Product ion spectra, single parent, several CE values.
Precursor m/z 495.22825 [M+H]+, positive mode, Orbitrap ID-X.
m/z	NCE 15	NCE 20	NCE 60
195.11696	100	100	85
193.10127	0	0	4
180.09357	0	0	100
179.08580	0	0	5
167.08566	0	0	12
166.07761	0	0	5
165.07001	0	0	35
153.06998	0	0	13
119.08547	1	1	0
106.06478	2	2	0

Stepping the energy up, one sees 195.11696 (C15H15+) lose its lead to 180.09357 (C14H12+).
{"formula": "C31H30N2O4", "smiles": "c1c(C)ccc(C(NC(=O)Cc2ccc3oc(C(O)c4c(C)noc4C)cc3c2)c2ccccc2)c1C"}
